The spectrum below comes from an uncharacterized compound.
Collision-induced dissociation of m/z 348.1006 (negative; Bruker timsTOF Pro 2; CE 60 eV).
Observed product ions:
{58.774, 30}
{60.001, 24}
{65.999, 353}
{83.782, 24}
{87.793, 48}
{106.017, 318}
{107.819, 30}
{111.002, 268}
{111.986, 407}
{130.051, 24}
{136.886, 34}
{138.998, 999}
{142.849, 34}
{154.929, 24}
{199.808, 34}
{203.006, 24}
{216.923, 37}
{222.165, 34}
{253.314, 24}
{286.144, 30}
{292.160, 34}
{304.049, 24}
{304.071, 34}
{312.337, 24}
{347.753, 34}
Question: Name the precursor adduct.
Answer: [M-H]-
Question: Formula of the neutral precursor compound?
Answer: C16H19N3O4S
Question: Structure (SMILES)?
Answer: O=C(Cc1csc(NC(=O)NCCc2ccc(OC)cc2)n1)OC
Question: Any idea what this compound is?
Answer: methyl 2-[2-({[2-(4-methoxyphenyl)ethyl]carbamoyl}amino)-1,3-thiazol-4-yl]acetate
